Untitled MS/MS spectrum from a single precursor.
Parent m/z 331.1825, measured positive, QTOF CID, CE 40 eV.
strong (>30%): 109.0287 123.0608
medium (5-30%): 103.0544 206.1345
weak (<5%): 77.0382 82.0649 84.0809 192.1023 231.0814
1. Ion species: [M+H]+
2. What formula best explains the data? C19H23FN2O2
3. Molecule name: N-{1-[(5-fluoro-2-methylphenyl)methyl]piperidin-4-yl}-2-methylfuran-3-carboxamide
4. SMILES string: Cc1ccc(F)cc1CN1CCC(NC(=O)c2ccoc2C)CC1
